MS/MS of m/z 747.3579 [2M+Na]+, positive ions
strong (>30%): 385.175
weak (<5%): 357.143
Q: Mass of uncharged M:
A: 362.1842
Q: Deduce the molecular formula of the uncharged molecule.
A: C19H26N2O5
Q: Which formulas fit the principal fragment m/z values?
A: 357.143 C17H22N2NaO5+
Q: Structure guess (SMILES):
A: CCOC(=O)C1CCN(C(=O)CCNC(=O)c2ccccc2OC)CC1
Q: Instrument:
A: Bruker timsTOF Pro 2
Q: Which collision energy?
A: 60 eV
Q: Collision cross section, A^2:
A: 269.4
